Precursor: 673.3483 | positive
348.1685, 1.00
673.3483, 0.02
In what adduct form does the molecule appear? [2M+Na]+. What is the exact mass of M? 325.1790. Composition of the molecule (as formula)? C19H23N3O2. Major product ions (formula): 348.1685 C19H23N3NaO2+. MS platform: Bruker timsTOF Pro 2. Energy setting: stepped 20/40/60 eV. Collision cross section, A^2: 258.2.
